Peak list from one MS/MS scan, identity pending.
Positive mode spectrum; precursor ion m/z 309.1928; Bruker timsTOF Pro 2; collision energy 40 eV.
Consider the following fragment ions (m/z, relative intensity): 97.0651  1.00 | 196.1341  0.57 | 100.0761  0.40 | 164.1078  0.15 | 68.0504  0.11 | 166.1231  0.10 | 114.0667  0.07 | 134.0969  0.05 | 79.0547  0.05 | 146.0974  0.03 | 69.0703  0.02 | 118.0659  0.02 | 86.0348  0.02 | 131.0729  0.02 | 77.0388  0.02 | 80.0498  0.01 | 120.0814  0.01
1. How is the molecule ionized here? [M+H]+
2. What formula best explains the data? C15H24N4O3
3. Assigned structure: CCn1c(C2CC(OC)CN2CC2=CCCOC2)n[nH]c1=O
